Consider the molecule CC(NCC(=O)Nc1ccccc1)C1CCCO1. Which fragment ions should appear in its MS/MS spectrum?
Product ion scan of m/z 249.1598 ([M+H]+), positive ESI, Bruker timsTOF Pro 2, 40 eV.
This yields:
 Peak m/z INTENSITY assignment
=============================
   79.054         6     C6H7+
   81.070        10     C6H9+
   84.081       100   C5H10N+
   94.065        59    C6H8N+
   97.066        16    C6H9O+
   99.081        72   C6H11O+
  110.097        18   C7H12N+
  128.108        67  C7H14NO+
